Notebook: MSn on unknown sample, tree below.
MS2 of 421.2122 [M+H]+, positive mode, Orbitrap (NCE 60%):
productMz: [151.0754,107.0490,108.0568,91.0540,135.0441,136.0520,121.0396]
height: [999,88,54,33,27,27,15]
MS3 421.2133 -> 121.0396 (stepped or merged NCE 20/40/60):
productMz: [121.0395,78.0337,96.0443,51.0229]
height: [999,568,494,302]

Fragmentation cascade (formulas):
C25H29N2O4+ -(C19H24O3)-> C6H5N2O+
- Molecular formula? C25H28N2O4
- 2D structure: COc1ccc(CN(C(=O)c2ccc(OCC(C)C)cc2)c2ccccn2)cc1OC
